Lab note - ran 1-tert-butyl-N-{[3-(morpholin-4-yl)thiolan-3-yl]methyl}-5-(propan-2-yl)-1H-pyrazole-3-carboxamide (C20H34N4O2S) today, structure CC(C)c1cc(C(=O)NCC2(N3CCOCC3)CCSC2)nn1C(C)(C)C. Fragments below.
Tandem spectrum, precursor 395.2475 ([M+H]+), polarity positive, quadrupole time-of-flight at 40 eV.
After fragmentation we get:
strong (>30%): 99.027 [C5H7S+] 137.072 [C7H9N2O+] 166.098 [C8H12N3O+]
medium (5-30%): 88.076 [C4H10NO+] 154.098 [C7H12N3O+] 252.117 [C12H18N3OS+] 308.180 [C16H26N3OS+]
weak (<5%): 100.076 [C5H10NO+] 101.023 186.096 [C9H16NOS+] 193.134 [C11H17N2O+] 339.184 [C16H27N4O2S+]
